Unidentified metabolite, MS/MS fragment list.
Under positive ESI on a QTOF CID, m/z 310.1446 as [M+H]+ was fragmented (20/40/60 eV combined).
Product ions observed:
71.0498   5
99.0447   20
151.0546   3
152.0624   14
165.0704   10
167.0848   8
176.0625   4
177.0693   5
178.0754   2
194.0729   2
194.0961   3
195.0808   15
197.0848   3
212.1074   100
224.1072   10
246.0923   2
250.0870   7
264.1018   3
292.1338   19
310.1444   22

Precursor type [M+H]+; M(neutral) = 310.1446 - 1.0073 = 309.1373 Da.
Formula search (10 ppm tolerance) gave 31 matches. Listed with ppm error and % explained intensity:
C10H21FN5O3P +2.3 ppm, 89%
C19H19NO3 +2.7 ppm, 90%
C9H17F2N7O3 +4.0 ppm, 85%
We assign C19H19NO3, which fits the MS/MS peaks best (+2.7 ppm; RDBE = 11).
Can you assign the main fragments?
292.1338 C19H18NO2+, loss of water (H2O)
212.1074 C14H14NO+, loss of C5H6O2
195.0808 C14H11O+, loss of C5H9NO2
152.0624 C12H8+, loss of C7H12NO3
99.0447 C5H7O2+, loss of C14H13NO
The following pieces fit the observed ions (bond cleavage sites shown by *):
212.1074 *Nc1cccc(-c2ccc3c(c2)CCO3)c1
195.0808 *c1cccc(-c2ccc3c(c2)CCO3)c1
99.0447 *C(=O)C1CCOC1
Result: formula C19H19NO3, SMILES O=C(Nc1cccc(-c2ccc3c(c2)CCO3)c1)C1CCOC1
